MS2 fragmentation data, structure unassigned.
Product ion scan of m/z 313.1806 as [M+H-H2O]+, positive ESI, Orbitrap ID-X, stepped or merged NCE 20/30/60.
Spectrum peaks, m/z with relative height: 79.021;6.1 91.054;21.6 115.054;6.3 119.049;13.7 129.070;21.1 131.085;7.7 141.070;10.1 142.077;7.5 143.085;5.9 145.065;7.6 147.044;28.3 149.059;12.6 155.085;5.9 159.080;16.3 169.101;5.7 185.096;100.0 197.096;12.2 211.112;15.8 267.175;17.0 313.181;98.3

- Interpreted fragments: 267.175 C19H23O+, 211.112 C15H15O+, 185.096 C13H13O+, 159.080 C11H11O+, 147.044 C9H7O2+, 129.070 C10H9+, 119.049 C8H7O+, 91.054 C7H7+
- Note: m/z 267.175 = C19H23O+
- Neutral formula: C20H26O4
- Identify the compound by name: 15-Hydroxy-7-oxodehydroabietic acid
- Structure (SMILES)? CC(C)(O)c1ccc2c(c1)C(=O)CC1C(C)(C(=O)O)CCCC21C
